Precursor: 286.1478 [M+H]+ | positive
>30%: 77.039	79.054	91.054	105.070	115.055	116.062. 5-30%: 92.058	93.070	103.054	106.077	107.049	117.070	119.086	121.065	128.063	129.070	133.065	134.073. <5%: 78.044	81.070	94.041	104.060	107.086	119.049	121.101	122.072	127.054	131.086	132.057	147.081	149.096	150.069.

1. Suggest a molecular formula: C14H23NO3S
2. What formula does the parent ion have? C14H24NO3S+
3. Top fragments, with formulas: 133.065 C9H9O+; 128.063 C10H8+; 116.062 C9H8+; 115.055 C9H7+; 105.070 C8H9+; 103.054 C8H7+; 91.054 C7H7+; 77.039 C6H5+
4. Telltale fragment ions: 91.054 = benzyl/tropylium; 77.039 = phenyl
5. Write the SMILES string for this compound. CCOc1cc(C)c(S(=O)(=O)N(C)C)cc1C(C)C
6. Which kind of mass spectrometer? Bruker timsTOF Pro 2
7. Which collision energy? 60 eV
8. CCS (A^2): 168.5
